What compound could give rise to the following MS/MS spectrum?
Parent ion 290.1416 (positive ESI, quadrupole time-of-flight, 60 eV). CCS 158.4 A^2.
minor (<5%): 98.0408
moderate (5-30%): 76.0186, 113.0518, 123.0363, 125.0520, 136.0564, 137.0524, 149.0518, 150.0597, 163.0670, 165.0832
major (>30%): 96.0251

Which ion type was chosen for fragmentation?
[M+H]+
Chemical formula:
C14H16FN5O
Predicted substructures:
amide; aniline nitrogen; pyridine; pyrrolidine; pyrazole; aryl fluoride
Connectivity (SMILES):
CC(=O)Nc1ccn(C2CCN(c3ncccc3F)C2)n1
Known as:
N-{1-[1-(3-fluoropyridin-2-yl)pyrrolidin-3-yl]-1H-pyrazol-3-yl}acetamide
